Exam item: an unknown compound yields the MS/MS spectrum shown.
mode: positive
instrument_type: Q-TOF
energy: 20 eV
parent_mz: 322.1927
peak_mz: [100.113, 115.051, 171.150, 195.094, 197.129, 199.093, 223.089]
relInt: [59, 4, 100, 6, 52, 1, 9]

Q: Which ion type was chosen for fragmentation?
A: [M+H]+
Q: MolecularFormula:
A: C17H24FN3O2
Q: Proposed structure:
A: c1c(F)cccc1CNC(=O)NC(C)C(=O)N1CCCCC1C
Q: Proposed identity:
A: 3-[(3-fluorophenyl)methyl]-1-[1-(2-methylpiperidin-1-yl)-1-oxopropan-2-yl]urea
